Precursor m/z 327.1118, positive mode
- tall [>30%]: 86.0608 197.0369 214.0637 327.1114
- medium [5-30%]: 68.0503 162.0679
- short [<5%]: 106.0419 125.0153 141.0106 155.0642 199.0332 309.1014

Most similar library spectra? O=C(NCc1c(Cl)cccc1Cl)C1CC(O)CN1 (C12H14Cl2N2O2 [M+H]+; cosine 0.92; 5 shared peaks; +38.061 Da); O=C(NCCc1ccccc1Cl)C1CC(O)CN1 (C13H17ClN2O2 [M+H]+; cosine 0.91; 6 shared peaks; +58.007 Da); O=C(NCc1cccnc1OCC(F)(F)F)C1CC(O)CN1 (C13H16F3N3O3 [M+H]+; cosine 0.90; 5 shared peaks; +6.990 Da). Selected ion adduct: [M+H]+. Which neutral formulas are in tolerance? C15H19ClN2O4 (+3.6 ppm), C20H19ClO2 (-8.7 ppm), C14H22ClF2O2P (+9.6 ppm); 66 CHNOPSFCl formulas within 10 ppm. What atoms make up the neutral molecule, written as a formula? C15H19ClN2O4. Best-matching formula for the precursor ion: C15H20ClN2O4+. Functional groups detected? amide; alcohol; secondary amine; benzene ring; pyrrolidine; aryl chloride. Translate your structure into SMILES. c1(Cl)cc(CCNC(=O)C2CC(O)CN2)cc2c1OCCO2. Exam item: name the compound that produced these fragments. N-[2-(8-chloro-2,3-dihydro-1,4-benzodioxin-6-yl)ethyl]-4-hydroxypyrrolidine-2-carboxamide. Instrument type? Bruker timsTOF Pro 2. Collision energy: stepped 20/40/60 eV.
